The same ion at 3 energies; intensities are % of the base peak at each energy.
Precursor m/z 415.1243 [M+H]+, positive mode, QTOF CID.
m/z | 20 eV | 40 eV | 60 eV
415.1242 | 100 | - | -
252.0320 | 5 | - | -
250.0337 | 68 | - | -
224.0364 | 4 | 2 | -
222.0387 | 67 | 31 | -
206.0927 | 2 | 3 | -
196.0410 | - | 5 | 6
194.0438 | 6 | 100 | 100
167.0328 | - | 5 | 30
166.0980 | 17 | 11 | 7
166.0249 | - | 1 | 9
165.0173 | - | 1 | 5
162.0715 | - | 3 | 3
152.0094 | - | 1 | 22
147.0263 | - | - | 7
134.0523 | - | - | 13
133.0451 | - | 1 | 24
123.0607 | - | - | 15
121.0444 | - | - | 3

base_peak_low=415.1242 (C20H20FN4O3S+); base_peak_high=194.0438 (C10H9FNS+)
Question: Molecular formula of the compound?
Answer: C20H19FN4O3S
Question: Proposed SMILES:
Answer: Cc1sc(=O)n(CC(=O)Nc2cc(C(=O)N(C)C)ccn2)c1-c1ccc(F)cc1
